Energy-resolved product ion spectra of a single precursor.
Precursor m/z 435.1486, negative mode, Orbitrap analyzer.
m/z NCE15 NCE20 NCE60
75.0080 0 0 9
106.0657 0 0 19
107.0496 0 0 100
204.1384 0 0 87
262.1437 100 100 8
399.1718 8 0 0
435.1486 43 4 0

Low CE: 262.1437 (C15H20NO3-) most intense. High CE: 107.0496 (C7H7O-) most intense.
Q: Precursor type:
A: [M+Cl]-
Q: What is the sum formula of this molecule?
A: C22H25FN2O4
Q: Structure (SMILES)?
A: Cc1cccc(OCC(=O)NC2CCCC(OC(=O)Nc3ccc(F)cc3)C2)c1
